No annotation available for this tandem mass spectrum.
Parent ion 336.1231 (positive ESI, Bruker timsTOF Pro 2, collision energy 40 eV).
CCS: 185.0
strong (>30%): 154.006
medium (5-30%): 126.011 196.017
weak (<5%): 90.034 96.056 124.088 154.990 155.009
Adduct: [M+H]+
Formula: C15H18ClN5O2
Smiles: N(C(C)=O)c1ccc(C(=O)NC(C)c2ncnn2CC)cc1Cl
